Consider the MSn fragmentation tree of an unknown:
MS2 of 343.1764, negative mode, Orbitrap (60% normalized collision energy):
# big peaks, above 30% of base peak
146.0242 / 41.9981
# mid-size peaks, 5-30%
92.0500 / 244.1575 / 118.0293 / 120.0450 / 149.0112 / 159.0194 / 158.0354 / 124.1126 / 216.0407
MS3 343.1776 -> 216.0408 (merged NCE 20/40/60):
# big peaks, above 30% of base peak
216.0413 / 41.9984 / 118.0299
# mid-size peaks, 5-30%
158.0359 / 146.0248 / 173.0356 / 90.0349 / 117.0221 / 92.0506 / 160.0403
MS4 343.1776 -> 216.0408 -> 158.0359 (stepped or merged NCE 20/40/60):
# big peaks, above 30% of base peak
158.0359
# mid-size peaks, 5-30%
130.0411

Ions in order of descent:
C18H23N4O3- -(C8H17N)-> C10H6N3O3- -(C2H2O2)-> C8H4N3O-
1. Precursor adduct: [M-H]-
2. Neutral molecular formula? C18H24N4O3
3. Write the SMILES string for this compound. CC1CCN(C(=O)Nc2ccc(C3=NNC(=O)CO3)cc2)CC1(C)C
